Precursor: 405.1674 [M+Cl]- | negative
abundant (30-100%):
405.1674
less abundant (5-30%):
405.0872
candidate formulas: C18H25F3N4O (-0.1 ppm), C13H31N4O6P (-0.3 ppm), C20H31FO3S (+0.6 ppm), C17H36Cl2N2S (+1.0 ppm), C11H22F4N10 (+4.0 ppm); 29 CHNOPSFCl formulas within 5 ppm
formula: C18H25F3N4O
rdbe: 7
instrument: Orbitrap ID-X
collision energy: 15% (normalized)
